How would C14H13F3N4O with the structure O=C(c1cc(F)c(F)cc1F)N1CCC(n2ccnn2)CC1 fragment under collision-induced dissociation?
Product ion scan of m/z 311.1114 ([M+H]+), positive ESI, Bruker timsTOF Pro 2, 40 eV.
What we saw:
m/z 131.011 : 55 = C6H2F3+, 159.006 : 999 = C7H2F3O+, 188.032 : 22 = C8H5F3NO+
